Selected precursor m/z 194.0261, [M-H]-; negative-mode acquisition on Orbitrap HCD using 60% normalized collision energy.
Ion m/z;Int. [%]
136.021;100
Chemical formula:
C9H6FNO3
Which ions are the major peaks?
136.021 C7H3FNO-
Precursor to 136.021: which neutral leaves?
C2H2O2
Annotation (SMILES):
c1cc2onc(CC(=O)O)c2cc1F
